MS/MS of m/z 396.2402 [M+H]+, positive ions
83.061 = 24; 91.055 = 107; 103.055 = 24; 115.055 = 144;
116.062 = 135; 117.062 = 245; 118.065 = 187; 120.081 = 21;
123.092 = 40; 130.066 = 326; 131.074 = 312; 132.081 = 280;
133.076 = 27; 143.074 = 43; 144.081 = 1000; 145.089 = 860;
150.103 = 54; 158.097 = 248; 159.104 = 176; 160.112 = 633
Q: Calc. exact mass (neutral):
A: 395.2321
Q: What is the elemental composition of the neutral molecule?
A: C22H29N5O2
Q: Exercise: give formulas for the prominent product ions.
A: 160.112 C11H14N+; 145.089 C10H11N+; 144.081 C10H10N+
Q: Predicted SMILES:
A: CC(=O)NC1CN(C(=O)C2(c3ccc(N(C)C)cc3)CC2)CC1c1nccn1C
Q: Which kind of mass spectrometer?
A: Bruker timsTOF Pro 2
Q: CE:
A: 60 eV
Q: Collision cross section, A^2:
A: 197.2
